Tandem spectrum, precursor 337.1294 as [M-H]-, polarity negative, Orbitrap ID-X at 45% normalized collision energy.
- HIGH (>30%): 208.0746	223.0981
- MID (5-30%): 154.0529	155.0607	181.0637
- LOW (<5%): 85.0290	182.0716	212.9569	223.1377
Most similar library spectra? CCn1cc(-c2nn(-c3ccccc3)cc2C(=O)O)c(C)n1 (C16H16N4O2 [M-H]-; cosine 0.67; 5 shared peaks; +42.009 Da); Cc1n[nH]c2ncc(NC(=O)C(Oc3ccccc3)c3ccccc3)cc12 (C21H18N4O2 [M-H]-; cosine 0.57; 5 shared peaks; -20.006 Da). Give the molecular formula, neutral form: C18H18N4O3. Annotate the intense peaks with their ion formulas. 223.0981 C13H11N4-. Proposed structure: c1(C)nn(-c2ccccc2)c2ncc(NC(=O)C3(O)CCOC3)cc12.
